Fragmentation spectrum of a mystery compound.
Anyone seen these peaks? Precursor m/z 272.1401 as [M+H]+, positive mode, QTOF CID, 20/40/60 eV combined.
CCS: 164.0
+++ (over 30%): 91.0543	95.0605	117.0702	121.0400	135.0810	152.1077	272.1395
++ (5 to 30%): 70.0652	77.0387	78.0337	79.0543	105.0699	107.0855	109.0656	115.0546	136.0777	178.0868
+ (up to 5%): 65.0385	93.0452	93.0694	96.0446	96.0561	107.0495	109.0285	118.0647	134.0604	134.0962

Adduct [M+H]+ -> M = 272.1401 - 1.0073 = 271.1328 Da
The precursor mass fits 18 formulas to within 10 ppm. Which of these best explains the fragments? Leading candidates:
C12H18FN3O3 -1.5 ppm, 94%
C15H17N3O2 +2.8 ppm, 96%
C8H14FN9O +8.4 ppm, 96%
Parsimony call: C15H17N3O2 (+2.8 ppm, RDBE 9) beats C8H14FN9O, which covers the fragments equally but needs more heteroatom kinds.
The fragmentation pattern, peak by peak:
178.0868 C10H12NO2+, loss of C5H6N2
152.1077 C9H14NO+, loss of C6H4N2O
136.0777 C8H10NO+, loss of C7H8N2O
135.0810 C9H11O+, loss of C6H7N3O
121.0400 C6H5N2O+, loss of C9H13NO
117.0702 C9H9+, loss of C6H9N3O2
115.0546 C9H7+, loss of C6H11N3O2
95.0605 C5H7N2+, loss of C10H11NO2
91.0543 C7H7+, loss of C8H11N3O2
Pretty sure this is Cc1ccc(C2CCCN2C(=O)Nc2ccncc2)o1 - formula checks out as C15H17N3O2.
FYI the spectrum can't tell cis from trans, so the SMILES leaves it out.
